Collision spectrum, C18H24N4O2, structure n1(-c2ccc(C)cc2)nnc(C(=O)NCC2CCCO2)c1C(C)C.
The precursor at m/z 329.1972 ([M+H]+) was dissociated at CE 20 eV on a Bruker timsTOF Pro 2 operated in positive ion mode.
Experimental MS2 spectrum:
'329.1979','100' '200.1076','63' '156.1023','17' '228.1136','17' '174.1283','14' '172.1125','12' '311.1872','12' '160.1127','10' '301.1910','10' '132.0811','9'
'85.0648','7' '245.1399','6'
CCS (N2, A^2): 185.2
